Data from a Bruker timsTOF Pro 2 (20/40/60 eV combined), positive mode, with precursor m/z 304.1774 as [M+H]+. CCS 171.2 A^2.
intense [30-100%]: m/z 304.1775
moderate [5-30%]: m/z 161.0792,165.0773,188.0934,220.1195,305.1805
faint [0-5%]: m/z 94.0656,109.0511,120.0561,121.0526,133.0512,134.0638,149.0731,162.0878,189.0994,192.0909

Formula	C15H21N5O2
Groups	methoxy; pyrimidine
Smiles	COCc1cc(N(CC2CCOC2)C2CC2)n2ncnc2n1
